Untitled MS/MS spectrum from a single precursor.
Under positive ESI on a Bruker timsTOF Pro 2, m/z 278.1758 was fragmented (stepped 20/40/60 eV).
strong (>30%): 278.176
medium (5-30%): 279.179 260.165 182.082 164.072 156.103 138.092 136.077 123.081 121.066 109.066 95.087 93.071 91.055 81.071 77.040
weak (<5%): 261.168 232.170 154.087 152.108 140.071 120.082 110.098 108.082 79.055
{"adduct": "[M+H]+", "formula": "C16H23NO3", "smiles": "C1CN(C(=O)CC2=CCCCC2)CCC12CC2C(=O)O"}
